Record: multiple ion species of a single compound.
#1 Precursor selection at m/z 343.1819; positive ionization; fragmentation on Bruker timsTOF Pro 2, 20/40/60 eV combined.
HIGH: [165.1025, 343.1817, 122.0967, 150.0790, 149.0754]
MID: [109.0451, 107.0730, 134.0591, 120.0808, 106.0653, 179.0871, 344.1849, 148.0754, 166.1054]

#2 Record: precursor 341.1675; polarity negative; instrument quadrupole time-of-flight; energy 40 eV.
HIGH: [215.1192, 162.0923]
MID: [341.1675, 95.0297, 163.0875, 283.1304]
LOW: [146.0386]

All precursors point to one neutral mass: 342.1746 from 343.1819 as [M+H]+, 342.1748 from 341.1675 as [M-H]-.
Q: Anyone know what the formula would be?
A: C20H23FN2O2
Q: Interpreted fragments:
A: from the [M-H]- precursor, 215.1192 C13H15N2O-, 163.0875 C9H11N2O-, 162.0923 C10H12NO-, 95.0297 C6H4F-
Q: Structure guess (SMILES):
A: O1CCC(NC(=O)c2cccc(N(C)C)c2)(c2cccc(F)c2)CC1
